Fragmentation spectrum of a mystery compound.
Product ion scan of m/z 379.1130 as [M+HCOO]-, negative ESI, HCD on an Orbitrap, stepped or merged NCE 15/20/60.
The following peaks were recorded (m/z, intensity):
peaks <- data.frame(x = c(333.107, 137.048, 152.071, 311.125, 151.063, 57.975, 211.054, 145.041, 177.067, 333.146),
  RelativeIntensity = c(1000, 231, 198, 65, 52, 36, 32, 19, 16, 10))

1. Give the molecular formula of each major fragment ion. 333.107 C17H18FN2O2S-; 211.054 C9H11N2O2S-; 152.071 C8H10NO2-; 137.048 C7H7NO2-; 57.975 CNS-
2. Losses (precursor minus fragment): CH2O2 (formic acid from the adduct) to 333.107
3. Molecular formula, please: C17H19FN2O2S
4. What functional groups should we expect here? methoxy; aniline nitrogen; benzene ring; aryl fluoride
5. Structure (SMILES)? S=C(NCCc1ccc(F)cc1)Nc1cc(OC)cc(OC)c1
6. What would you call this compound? 1-(3,5-dimethoxyphenyl)-3-[2-(4-fluorophenyl)ethyl]thiourea
